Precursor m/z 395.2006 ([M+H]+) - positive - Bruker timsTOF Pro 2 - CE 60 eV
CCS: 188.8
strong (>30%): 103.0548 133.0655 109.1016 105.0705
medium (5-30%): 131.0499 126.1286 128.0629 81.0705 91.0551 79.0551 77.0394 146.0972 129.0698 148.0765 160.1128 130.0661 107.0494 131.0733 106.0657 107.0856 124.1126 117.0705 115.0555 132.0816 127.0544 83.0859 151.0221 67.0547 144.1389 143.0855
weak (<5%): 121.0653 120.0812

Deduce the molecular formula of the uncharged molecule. C20H30N2O4S. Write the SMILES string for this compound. O=C(CCc1ccc(S(=O)(=O)NC2CC2)cc1)NCC1(CO)CCCCC1.
